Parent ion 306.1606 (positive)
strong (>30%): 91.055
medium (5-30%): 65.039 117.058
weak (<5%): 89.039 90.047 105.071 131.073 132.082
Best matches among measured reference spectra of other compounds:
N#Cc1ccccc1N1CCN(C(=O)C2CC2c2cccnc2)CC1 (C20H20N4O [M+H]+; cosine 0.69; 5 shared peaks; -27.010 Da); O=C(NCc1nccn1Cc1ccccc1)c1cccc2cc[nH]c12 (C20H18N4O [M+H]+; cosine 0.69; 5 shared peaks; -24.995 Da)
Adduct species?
[M+H-CH3OH]+
Molecular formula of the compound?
C20H23N3O2
Molecule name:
N-{1-[5-(3,4-dimethylphenyl)-1,3,4-oxadiazol-2-yl]ethyl}-2-(methoxymethyl)aniline
Enter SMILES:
COCc1ccccc1NC(C)c1nnc(-c2ccc(C)c(C)c2)o1
Instrument:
Bruker timsTOF Pro 2
Energy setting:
60 eV
Collision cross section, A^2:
175.7
